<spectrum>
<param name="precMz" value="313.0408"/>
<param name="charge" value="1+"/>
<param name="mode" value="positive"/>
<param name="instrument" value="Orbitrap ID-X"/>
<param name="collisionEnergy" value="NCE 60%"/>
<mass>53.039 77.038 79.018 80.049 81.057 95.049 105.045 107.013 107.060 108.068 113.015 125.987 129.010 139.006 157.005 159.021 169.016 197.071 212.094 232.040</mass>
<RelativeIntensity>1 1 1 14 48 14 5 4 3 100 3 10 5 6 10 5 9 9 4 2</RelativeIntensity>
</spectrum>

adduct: [M+H]+
neutral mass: 312.0335
precursor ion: C13H14ClN2O3S+
fragments: 129.010 C6H6ClO+, 125.987 C6H3ClO+, 113.015 C6H6Cl+, 108.068 C6H8N2+, 105.045 C6H5N2+, 80.049 C5H6N+
formula: C13H13ClN2O3S
rdbe: 8
groups: methoxy; aniline nitrogen; sulfonamide; benzene ring; pyridine; aryl chloride
smiles: COc1cc(S(=O)(=O)Nc2cccc(C)n2)ccc1Cl
